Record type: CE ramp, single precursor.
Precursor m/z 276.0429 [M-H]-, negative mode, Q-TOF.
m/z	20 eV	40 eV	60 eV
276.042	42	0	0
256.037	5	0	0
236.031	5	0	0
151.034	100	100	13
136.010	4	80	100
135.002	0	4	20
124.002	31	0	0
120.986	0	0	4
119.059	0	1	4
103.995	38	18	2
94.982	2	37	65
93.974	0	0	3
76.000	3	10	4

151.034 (C7H7N2S-) rules the low-energy spectrum, and 136.010 (C6H4N2S-) rules the high-energy one.
Question: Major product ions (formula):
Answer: 151.034 C7H7N2S-, 136.010 C6H4N2S-, 135.002 C6H3N2S-, 124.002 C3HF3NO-, 103.995 C3F2NO-
Question: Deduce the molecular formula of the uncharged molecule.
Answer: C10H10F3N3OS
Question: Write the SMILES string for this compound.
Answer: Cc1nn(C)c2sc(C(=O)NCC(F)(F)F)cc12
